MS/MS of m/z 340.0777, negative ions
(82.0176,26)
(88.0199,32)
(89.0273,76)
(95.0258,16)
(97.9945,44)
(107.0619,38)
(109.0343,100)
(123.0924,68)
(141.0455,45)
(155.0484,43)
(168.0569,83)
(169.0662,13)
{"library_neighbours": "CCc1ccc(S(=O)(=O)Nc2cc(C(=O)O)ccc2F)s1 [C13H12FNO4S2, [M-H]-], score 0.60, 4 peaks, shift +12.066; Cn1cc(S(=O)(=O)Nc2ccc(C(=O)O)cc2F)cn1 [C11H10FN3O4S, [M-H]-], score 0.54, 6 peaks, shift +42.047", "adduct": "[M-H]-", "neutral_mass": "341.0846", "candidate_formulas": "C9H19F3NO7P (-0.4 ppm), C14H16FN3O4S (+1.2 ppm), C12H22Cl2N3O2P (+6.8 ppm); 83 CHNOPSFCl formulas within 10 ppm", "formula": "C14H16FN3O4S", "precursor_ion": "C14H15FN3O4S-", "fragments": "123.0924 C7H11N2-; 107.0619 C6H7N2-; 97.9945 C3H2N2S-; 89.0273 C6H3N-", "groups": "carboxylic acid; aniline nitrogen; sulfonamide; benzene ring; imidazole; aryl fluoride", "name": "3-fluoro-4-[1-(2-methylpropyl)-1H-imidazole-4-sulfonamido]benzoic acid", "smiles": "CC(C)Cn1cnc(S(=O)(=O)Nc2ccc(C(=O)O)cc2F)c1", "instrument": "Bruker timsTOF Pro 2", "collision_energy": "60 eV", "ccs": "169.2"}
